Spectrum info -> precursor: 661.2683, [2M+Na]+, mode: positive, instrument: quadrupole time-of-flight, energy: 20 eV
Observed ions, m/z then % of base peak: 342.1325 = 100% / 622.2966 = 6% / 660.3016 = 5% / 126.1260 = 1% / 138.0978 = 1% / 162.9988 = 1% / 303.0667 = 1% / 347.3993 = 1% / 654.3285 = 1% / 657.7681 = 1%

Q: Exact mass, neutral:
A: 319.1395
Q: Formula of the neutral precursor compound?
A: C15H20F3NO3
Q: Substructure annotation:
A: amide, furan, trifluoromethyl
Q: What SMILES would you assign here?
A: CC(C)c1ccoc1C(=O)N(CC(F)(F)F)C1CCCOC1
